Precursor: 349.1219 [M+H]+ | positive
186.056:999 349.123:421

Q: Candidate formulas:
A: C17H20N2O4S (+0.7 ppm), C11H21N6O3PS (+3.7 ppm), C22H17FO3 (-4.4 ppm), C8H19F3N8S2 (+5.8 ppm), C9H21FN4O7S (+9.0 ppm); 89 CHNOPSFCl formulas within 10 ppm
Q: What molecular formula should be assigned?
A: C17H20N2O4S
Q: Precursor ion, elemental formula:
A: C17H21N2O4S+
Q: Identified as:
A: 4-(2-hydroxy-4-methylquinoline-3-carbonyl)-7-methyl-1lambda6,4-thiazepane-1,1-dione
Q: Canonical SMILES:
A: Cc1c(C(=O)N2CCC(C)S(=O)(=O)CC2)c(O)nc2ccccc12
Q: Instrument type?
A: Bruker timsTOF Pro 2
Q: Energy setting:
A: 20 eV
Q: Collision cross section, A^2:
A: 175.1
